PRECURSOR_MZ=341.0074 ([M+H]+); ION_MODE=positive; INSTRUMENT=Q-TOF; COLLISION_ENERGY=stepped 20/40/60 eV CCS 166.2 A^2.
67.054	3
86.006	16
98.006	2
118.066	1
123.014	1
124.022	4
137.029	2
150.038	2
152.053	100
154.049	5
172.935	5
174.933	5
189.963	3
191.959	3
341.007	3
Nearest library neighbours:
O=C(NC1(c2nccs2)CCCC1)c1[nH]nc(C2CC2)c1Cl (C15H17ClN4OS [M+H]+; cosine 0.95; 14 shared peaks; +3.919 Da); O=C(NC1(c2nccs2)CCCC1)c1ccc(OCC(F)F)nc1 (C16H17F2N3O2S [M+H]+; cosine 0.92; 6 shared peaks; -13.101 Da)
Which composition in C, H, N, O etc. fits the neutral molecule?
C12H13BrN4OS
Q: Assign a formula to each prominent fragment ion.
172.935 C4H2BrN2O+; 152.053 C8H10NS+; 86.006 C3H4NS+
Predicted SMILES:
O=C(NC1(c2nccs2)CCCC1)c1[nH]ncc1Br
